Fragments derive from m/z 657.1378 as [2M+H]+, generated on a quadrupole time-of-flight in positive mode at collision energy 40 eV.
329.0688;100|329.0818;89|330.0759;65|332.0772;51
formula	C14H17ClN2O3S
precursor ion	C28H35Cl2N4O6S2+
